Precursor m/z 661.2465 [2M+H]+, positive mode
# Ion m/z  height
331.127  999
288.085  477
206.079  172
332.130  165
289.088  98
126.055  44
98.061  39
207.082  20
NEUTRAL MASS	330.1191
FORMULA	C15H17F3N2O3
FRAGMENTS	331.127 C15H18F3N2O3+; 288.085 C13H13F3NO3+; 206.079 C9H11F3NO+; 126.055 C6H8NO2+; 98.061 C5H8NO+
NAME	1-methyl-N-[4-methyl-2-(2,2,2-trifluoroethoxy)phenyl]-5-oxopyrrolidine-3-carboxamide
SMILES	c1c(C)ccc(NC(=O)C2CC(=O)N(C)C2)c1OCC(F)(F)F
INSTRUMENT	Bruker timsTOF Pro 2
COLLISION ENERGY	40 eV
CCS	236.9
